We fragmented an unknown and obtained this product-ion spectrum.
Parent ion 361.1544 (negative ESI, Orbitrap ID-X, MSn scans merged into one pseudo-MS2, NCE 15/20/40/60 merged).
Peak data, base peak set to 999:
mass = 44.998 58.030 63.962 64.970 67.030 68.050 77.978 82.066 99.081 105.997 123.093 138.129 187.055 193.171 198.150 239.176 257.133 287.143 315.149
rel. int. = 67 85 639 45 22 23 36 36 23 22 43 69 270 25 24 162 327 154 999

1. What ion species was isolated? [M+HCOO]-
2. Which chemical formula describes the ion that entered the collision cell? C14H25N4O5S-
3. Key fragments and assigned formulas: 315.149 C13H23N4O3S-; 138.129 C9H16N-; 82.066 C5H8N-; 77.978 CH2O2S-; 64.970 HO2S-; 63.962 O2S-
4. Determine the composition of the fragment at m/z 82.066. C5H8N-
5. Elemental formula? C13H24N4O3S
6. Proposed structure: CCC(CC)C1CC(NS(=O)(=O)c2cn(C)nn2)CCO1
